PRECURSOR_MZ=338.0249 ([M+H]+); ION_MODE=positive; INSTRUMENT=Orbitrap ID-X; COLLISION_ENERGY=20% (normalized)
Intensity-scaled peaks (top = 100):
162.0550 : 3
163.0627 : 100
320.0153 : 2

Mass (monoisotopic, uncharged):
337.0176
Neutral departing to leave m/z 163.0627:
C6H4ClO2S
Which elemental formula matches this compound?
C15H12ClNO4S
Structure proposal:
O=C(O)c1cccc2c1N(S(=O)(=O)c1ccccc1Cl)CC2
